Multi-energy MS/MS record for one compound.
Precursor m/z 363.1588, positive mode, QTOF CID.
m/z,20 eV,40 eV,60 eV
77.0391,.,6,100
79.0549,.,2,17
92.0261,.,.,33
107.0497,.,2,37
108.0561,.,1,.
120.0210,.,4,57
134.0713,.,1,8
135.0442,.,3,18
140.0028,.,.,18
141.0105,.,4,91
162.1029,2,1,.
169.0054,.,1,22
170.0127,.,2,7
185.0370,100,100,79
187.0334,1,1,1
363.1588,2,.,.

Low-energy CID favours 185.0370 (C9H10ClO2+), whereas high-energy CID favours 77.0391 (C6H5+).
Adduct: [M+H]+
Formula: C18H23ClN4O2
Smiles: COc1cc(CNC2CCN(c3ncccn3)CC2)cc(Cl)c1OC
Name: N-[(3-chloro-4,5-dimethoxyphenyl)methyl]-1-(pyrimidin-2-yl)piperidin-4-amine
